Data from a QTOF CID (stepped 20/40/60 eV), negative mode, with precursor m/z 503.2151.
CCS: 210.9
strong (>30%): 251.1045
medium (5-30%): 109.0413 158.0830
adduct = [2M-H]-
formula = C12H16N2O4
precursor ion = C24H31N4O8-
smiles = O=C(NCC1(C(=O)O)CCOCC1)c1ccc[nH]1
